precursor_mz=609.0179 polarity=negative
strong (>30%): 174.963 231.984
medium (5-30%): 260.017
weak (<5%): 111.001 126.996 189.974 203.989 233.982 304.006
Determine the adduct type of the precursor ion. [2M-H]-. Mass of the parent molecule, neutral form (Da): 305.0125. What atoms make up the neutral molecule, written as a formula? C11H12ClNO5S. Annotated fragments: 304.006 C11H11ClNO5S-; 231.984 C8H7ClNO3S-; 203.989 C7H7ClNO2S-; 174.963 C6H4ClO2S-. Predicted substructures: carboxylic acid; alcohol; sulfonamide; benzene ring; aryl chloride. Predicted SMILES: O=C(O)c1ccc(S(=O)(=O)N2CCC2CO)cc1Cl. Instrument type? Bruker timsTOF Pro 2. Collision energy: 40 eV. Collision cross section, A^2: 220.5.
